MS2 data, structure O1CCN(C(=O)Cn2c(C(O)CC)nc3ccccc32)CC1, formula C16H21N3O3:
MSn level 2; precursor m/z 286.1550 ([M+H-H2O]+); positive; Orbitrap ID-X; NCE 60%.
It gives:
(56.0494 12) <C3H6N+>,(58.0649 9) <C3H8N+>,
(70.0648 12) <C4H8N+>,(72.0805 5) <C4H10N+>,
(86.0597 22) <C4H8NO+>,(100.0754 100) <C5H10NO+>,
(156.0681 5) <C10H8N2+>,(157.0760 21) <C10H9N2+>,
(171.0917 18) <C11H11N2+>,(199.0869 5) <C12H11N2O+>,
(286.1567 5)
